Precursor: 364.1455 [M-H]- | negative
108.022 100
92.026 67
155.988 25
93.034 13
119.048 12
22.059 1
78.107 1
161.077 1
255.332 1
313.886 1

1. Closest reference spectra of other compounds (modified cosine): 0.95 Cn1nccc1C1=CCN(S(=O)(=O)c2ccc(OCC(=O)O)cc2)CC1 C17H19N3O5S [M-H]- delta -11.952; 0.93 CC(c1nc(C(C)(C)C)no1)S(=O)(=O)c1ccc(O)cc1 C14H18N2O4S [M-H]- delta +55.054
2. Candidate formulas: C16H23N5O3S (+1.7 ppm), C12H25F2NO9 (+8.3 ppm), C11H27ClF2N5O2P (-8.5 ppm), C13H24ClF4N3O2 (+9.5 ppm); 70 CHNOPSFCl formulas within 10 ppm
3. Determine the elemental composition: C16H23N5O3S
4. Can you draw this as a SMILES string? c1nc(COc2ccc(S(=O)(=O)NC3CCCC3CN)cc2)n(C)n1
5. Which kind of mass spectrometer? Bruker timsTOF Pro 2
6. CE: 60 eV
7. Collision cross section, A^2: 192.8
